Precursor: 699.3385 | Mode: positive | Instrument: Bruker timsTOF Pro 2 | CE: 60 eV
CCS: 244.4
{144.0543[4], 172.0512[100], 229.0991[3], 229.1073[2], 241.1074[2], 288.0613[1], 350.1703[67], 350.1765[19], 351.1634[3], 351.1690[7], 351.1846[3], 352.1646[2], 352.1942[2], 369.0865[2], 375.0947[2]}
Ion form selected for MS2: [2M+H]+. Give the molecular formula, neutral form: C18H19N7O. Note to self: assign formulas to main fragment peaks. 350.1703 C18H20N7O+; 172.0512 C9H6N3O+; 144.0543 C8H6N3+. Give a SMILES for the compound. O=C(c1ccc(-n2cccn2)nc1)N1CCCN(c2cccnn2)CC1.
